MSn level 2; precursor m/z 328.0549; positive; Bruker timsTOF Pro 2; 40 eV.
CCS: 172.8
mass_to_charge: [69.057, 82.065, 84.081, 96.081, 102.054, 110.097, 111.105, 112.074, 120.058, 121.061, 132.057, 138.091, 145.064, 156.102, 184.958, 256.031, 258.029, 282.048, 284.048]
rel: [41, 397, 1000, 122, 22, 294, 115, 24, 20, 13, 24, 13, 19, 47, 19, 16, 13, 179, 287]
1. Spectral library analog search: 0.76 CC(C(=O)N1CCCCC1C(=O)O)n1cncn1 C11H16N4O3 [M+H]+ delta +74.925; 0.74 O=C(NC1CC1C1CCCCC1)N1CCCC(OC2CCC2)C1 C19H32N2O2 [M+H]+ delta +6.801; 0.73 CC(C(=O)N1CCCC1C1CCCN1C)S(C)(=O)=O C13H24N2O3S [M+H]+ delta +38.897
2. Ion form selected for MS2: [M+H]+
3. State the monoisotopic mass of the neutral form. 327.0470
4. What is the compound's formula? C14H18BrNO3
5. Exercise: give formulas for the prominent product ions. 282.048 C13H17BrNO+, 156.102 C8H14NO2+, 111.105 C7H13N+, 110.097 C7H12N+, 96.081 C6H10N+, 84.081 C5H10N+, 82.065 C5H8N+, 69.057 C4H7N+
6. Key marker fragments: 84.081 = tetrahydropyridinium (piperidine type)
7. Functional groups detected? amide; alcohol; benzene ring; piperidine; aryl bromide
8. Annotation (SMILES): c1ccc(OC2CCN(C(=O)C(C)O)CC2)cc1Br
